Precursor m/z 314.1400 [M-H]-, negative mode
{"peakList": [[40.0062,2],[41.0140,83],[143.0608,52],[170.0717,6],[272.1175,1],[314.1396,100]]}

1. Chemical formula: C19H17N5
2. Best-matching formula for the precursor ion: C19H16N5-
3. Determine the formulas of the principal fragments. 170.0717 C10H8N3-; 143.0608 C9H7N2-; 41.0140 CHN2-
4. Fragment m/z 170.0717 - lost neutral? C9H8N2
5. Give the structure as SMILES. CC(N=C(NC#N)Nc1cccc2ncccc12)c1ccccc1
6. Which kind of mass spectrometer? Orbitrap ID-X
7. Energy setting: NCE 20
